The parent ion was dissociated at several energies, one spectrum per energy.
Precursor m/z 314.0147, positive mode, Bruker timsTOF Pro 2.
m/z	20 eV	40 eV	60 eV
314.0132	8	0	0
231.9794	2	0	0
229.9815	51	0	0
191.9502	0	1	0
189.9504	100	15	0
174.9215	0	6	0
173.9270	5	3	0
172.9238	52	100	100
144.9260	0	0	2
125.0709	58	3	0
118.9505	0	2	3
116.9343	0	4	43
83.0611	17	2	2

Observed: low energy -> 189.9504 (C5H5BrNO2+) base peak; high energy -> 172.9238 (C5H2BrO2+) base peak.
adduct	[M+H]+
formula	C11H12BrN3O3
smiles	Cc1nc(C(C)(C)NC(=O)c2ccc(Br)o2)no1
